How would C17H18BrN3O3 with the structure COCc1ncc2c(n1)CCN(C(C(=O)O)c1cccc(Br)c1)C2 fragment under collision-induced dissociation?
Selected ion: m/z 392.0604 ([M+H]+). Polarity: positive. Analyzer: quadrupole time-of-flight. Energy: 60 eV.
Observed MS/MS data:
(168.966 9)(C7H6Br+) (151.088 35)(C8H11N2O+) (147.079 3) (137.071 2)(C7H9N2O+) (134.037 57) (121.076 4)(C7H9N2+) (119.061 100)(C7H7N2+) (106.042 4) (92.051 31) (78.048 9)(C6H6+) (77.040 3)(C6H5+)
Ion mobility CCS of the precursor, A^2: 187.7
